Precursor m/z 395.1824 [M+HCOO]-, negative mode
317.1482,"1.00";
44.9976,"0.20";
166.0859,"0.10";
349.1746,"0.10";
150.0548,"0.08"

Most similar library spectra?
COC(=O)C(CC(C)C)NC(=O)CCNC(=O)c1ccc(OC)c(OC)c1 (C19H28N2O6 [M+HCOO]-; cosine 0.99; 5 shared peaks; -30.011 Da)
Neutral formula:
C18H26N2O5
Top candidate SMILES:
COC(=O)C(CC(C)C)NC(=O)CCNC(=O)c1cccc(OC)c1
Instrument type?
Orbitrap ID-X
Collision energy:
15% (normalized)
